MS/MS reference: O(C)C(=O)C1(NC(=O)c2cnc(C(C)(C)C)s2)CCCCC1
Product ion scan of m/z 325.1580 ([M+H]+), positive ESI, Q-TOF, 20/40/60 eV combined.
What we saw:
m/z=325.1588, y=999, ann=C16H25N2O3S+
m/z=265.1376, y=770, ann=C14H21N2OS+
m/z=86.0059, y=339, ann=C3H4NS+
m/z=142.0687, y=285, ann=C7H12NS+
m/z=168.0486, y=261, ann=C8H10NOS+
m/z=127.0456, y=169, ann=C6H9NS+
m/z=140.0536, y=125, ann=C7H10NS+
m/z=83.9903, y=123, ann=C3H2NS+
m/z=112.0219, y=88
m/z=126.0378, y=54, ann=C6H8NS+
m/z=185.0749, y=47, ann=C8H13N2OS+
